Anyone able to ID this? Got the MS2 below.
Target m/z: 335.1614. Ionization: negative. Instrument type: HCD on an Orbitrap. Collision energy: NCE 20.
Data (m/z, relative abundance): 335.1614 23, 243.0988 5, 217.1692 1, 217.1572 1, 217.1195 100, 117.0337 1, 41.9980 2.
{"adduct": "[M-H]-", "neutral_mass": "336.1699", "precursor_ion": "C18H19N6O-", "fragments": "243.0988 C11H11N6O-; 217.1195 C10H13N6-", "neutral_losses": "C7H8 (toluene) to 243.0988", "diagnostic_ions": "41.9980 = cyanate", "formula": "C18H20N6O", "rdbe": "12", "groups": "amide; benzene ring; pyrazole; pyrimidine", "smiles": "Cc1nc(NCCNC(=O)Cc2ccccc2)cc(-n2cccn2)n1"}
